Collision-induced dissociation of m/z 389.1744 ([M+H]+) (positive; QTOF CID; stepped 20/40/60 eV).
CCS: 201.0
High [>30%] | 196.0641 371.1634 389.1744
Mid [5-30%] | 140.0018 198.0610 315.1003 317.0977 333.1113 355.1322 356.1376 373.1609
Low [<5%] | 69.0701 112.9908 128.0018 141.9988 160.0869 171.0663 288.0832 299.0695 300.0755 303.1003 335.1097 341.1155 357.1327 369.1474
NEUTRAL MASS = 388.1666
CANDIDATE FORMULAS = C20H25ClN4O2 (+1.3 ppm), C10H25FN8O5S (+4.8 ppm), C18H29O7P (+5.2 ppm), C13H28N2O11 (-5.6 ppm), C20H30ClFO2S (+8.3 ppm); 106 CHNOPSFCl formulas within 10 ppm
FORMULA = C20H25ClN4O2
SMILES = CC(C)(C)c1ccc(O)c(NC(=O)c2nc(N3CCCCC3)ncc2Cl)c1
